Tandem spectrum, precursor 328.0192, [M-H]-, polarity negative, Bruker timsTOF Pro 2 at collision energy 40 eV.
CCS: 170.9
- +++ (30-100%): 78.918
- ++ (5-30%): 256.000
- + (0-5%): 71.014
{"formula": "C13H16BrNO4", "smiles": "CC(C)Oc1cc(Br)cc(C(=O)NCCC(=O)O)c1"}
